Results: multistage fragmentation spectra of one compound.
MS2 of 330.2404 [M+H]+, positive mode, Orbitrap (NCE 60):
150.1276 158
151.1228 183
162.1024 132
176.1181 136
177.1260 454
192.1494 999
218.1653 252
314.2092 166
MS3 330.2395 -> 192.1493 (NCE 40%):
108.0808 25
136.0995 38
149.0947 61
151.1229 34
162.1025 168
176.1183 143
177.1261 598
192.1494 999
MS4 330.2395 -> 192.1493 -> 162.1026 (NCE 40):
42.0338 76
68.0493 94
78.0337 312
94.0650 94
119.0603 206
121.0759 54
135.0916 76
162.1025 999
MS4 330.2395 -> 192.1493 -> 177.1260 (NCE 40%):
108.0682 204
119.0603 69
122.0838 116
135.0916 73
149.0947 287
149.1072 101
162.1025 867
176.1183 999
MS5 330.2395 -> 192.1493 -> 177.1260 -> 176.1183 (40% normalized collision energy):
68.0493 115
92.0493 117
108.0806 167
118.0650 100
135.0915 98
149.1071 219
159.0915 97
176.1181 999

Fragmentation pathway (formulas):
C17H28N7+ -(C6H10N4)-> C11H18N3+ -(C2H6)-> C9H12N3+
C17H28N7+ -(C6H10N4)-> C11H18N3+ -(CH3)-> C10H15N3+ -(H)-> C10H14N3+
FORMULA	C17H27N7
SMILES	c1(N2CCN(CCn3nccn3)CC2)cc(C(C)(C)C)nc(C)n1
